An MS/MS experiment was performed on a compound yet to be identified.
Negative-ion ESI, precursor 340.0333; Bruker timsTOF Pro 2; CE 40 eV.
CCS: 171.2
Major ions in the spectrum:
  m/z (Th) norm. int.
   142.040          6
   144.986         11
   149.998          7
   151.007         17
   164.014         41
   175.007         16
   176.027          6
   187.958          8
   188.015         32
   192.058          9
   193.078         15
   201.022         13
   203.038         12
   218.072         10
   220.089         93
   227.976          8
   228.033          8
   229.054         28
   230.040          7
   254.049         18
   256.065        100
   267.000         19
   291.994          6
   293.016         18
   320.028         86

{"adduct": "[M-H]-", "precursor_ion": "C14H12ClFN3O2S-", "formula": "C14H13ClFN3O2S", "rdbe": "9", "smiles": "S(=O)(=O)(Nc1cnc2c(n1)CCCC2)c1c(F)cccc1Cl"}
